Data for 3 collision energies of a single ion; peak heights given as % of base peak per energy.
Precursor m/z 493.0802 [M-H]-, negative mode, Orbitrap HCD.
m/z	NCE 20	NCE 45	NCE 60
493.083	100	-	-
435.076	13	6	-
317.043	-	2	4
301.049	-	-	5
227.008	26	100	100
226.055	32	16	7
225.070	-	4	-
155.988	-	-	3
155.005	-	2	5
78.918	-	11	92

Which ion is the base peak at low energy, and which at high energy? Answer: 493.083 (C22H26BrN2O4S-) and 227.008 (C10H12BrO-), respectively.
Give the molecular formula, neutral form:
C22H27BrN2O4S
Best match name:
2-(4-bromo-2-isopropyl-5-methylphenoxy)-N-[4-(1-pyrrolidinylsulfonyl)phenyl]acetamide
Report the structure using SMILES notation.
Cc1cc(OCC(=O)Nc2ccc(S(=O)(=O)N3CCCC3)cc2)c(C(C)C)cc1Br
